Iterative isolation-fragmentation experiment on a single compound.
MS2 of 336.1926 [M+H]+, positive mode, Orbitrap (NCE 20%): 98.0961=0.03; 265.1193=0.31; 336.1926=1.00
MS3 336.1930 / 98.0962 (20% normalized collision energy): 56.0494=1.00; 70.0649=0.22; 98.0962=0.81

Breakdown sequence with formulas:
C18H22N7+, minus C12H10N6 gives C6H12N+
Formula: C18H21N7
Smiles: CCN1CCN(c2nc(Nc3ccccc3)c3nccnc3n2)CC1
